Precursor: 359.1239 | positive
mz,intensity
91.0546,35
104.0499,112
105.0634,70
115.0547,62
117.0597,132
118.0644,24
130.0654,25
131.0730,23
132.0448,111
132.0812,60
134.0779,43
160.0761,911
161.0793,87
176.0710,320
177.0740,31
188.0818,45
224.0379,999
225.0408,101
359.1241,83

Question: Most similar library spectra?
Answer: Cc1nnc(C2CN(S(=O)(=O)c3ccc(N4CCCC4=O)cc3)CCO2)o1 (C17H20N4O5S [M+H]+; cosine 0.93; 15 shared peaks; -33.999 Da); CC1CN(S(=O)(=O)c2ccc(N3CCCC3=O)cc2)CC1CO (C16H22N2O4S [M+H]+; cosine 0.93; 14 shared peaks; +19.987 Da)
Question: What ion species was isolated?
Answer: [M+H]+
Question: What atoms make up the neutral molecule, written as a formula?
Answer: C16H20F2N2O3S
Question: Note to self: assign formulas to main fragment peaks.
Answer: 224.0379 C10H10NO3S+, 160.0761 C10H10NO+, 104.0499 C7H6N+
Question: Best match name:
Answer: 1-{4-[(4,4-difluoro-3-methylpiperidin-1-yl)sulfonyl]phenyl}pyrrolidin-2-one
Question: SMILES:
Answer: c1(N2CCCC2=O)ccc(S(=O)(=O)N2CCC(F)(F)C(C)C2)cc1
Question: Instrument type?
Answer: Bruker timsTOF Pro 2
Question: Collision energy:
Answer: stepped 20/40/60 eV
Question: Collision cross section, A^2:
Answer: 181.3
